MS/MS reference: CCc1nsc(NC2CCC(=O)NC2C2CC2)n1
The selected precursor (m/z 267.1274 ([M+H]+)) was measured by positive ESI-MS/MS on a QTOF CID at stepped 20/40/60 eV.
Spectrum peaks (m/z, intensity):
strong (>30%): 195.059 [C9H11N2OS+] 250.101 [C12H16N3OS+]
medium (5-30%): 77.039 [C6H5+] 80.050 [C5H6N+] 88.022 91.055 [C7H7+] 94.065 [C6H8N+] 108.081 [C7H10N+] 130.044 [C4H8N3S+] 136.076 [C8H10NO+] 167.064 [C8H11N2S+] 267.128 [C12H19N4OS+]
